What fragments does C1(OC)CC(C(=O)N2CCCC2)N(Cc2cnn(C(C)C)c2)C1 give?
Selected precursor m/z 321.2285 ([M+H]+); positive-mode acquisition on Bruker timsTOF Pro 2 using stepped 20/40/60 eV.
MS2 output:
weak, below 5%: 98.0606 [C5H8NO+]; 84.0815 [C5H10N+]
medium, 5-30%: 222.1610 [C12H20N3O+]; 211.1449 [C11H19N2O2+]; 197.1293 [C10H17N2O2+]
strong, above 30% of base peak: 321.2286 [C17H29N4O2+]; 123.0926 [C7H11N2+]; 81.0455 [C4H5N2+]
Ion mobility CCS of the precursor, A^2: 178.3
